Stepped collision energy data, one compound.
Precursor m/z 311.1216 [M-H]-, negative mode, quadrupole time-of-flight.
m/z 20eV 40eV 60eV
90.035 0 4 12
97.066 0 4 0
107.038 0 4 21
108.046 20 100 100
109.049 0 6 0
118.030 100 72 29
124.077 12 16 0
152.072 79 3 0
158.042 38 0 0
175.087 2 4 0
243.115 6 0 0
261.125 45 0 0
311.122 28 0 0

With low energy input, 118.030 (C7H4NO-) is the prominent product ion; with high energy input, 108.046 (C6H6NO-) is.
FORMULA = C15H18F2N2O3
SMILES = O=C(CCCNC(=O)C1CC1)Nc1ccccc1OC(F)F
NAME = 4-(cyclopropylformamido)-N-[2-(difluoromethoxy)phenyl]butanamide
